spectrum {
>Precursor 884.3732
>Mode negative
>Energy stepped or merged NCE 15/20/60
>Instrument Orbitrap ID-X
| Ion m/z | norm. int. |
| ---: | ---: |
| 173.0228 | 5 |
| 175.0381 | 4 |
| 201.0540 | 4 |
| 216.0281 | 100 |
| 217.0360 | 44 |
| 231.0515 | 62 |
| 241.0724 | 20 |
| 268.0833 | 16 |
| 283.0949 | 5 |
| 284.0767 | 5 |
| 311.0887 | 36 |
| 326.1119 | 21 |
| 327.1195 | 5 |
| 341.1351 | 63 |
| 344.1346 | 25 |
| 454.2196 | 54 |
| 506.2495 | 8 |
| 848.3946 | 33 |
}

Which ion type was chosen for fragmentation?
[M+Cl]-
Neutral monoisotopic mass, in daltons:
849.4034
Elemental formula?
C42H51N13O7
Neutral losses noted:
ClH (hydrogen chloride) to 848.3946
Which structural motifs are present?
amide, methoxy, tertiary amine, benzene ring, morpholine, imidazole, pyrazole
Identify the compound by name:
diABZI STING agonist-1
Which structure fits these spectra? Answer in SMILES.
CCn1nc(C)cc1C(=O)Nc1nc2cc(C(N)=O)cc(OC)c2n1CC=CCn1c(NC(=O)c2cc(C)nn2CC)nc2cc(C(N)=O)cc(OCCCN3CCOCC3)c21
